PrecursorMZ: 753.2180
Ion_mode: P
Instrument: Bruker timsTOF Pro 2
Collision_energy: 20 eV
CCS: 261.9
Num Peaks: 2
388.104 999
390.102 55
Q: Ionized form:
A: [2M+Na]+
Q: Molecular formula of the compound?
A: C17H20ClN3O4
Q: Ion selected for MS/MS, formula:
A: C34H40Cl2N6NaO8+
